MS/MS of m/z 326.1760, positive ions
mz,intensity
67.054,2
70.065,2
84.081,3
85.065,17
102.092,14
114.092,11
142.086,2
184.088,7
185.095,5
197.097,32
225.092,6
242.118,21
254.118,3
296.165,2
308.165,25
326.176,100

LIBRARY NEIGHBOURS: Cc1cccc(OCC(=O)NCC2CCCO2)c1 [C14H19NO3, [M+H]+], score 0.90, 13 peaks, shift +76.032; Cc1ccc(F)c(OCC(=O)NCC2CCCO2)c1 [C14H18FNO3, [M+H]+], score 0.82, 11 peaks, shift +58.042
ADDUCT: [M+H]+
NEUTRAL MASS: 325.1678
CANDIDATE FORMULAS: C20H23NO3 (+2.9 ppm), C12H27N3O5S (+4.9 ppm), C15H21F2N5O (-8.3 ppm); 28 CHNOPSFCl formulas within 10 ppm
FORMULA: C20H23NO3
FRAGMENTS: 308.165 C20H22NO2+, 242.118 C15H16NO2+, 197.097 C14H13O+, 102.092 C5H12NO+, 85.065 C5H9O+
GROUPS: amide, benzene ring
SMILES: C1COC(CNC(=O)COc2ccc(-c3ccc(C)cc3)cc2)C1
INSTRUMENT: Bruker timsTOF Pro 2
COLLISION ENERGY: 20 eV
CCS: 190.9
